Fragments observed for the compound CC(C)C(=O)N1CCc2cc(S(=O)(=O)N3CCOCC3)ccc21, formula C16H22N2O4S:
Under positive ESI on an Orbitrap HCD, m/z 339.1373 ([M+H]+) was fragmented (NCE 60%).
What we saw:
Peak,MZ,RelativeIntensity,label
1,118.0646,100,C8H8N+
2,134.0596,82,
3,188.1067,34,C12H14NO+
4,119.0724,29,C8H9N+
5,43.0540,10,C3H7+
6,91.0538,10,C7H7+
7,94.0645,7,C6H8N+
8,136.0753,7,
